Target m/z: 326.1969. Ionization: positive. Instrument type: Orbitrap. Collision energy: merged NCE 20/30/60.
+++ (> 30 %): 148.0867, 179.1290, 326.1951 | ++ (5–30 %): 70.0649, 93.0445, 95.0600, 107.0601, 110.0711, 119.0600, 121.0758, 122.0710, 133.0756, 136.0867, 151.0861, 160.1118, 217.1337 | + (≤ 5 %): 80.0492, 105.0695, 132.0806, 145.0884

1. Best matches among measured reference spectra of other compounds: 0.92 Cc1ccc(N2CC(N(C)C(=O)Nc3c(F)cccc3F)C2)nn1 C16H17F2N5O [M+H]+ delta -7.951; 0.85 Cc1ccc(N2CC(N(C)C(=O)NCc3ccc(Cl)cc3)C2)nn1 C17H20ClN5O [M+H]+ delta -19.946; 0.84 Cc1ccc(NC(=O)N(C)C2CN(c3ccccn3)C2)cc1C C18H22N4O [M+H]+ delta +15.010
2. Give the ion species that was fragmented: [M+H]+
3. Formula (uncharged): C18H23N5O
4. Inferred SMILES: Cc1cc(C)cc(NC(=O)N(C)C2CN(c3ccc(C)nn3)C2)c1
